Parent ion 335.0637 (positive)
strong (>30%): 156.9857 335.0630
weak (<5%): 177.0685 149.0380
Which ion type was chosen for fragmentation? [M+H]+. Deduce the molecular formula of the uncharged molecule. C13H16ClFN2O3S. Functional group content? amide, sulfonamide, benzene ring, piperazine, aryl fluoride, aryl chloride. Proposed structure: CC1CN(C(=O)c2ccc(F)c(Cl)c2)CCN1S(C)(=O)=O. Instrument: Bruker timsTOF Pro 2. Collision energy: 20 eV. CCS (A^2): 168.4.
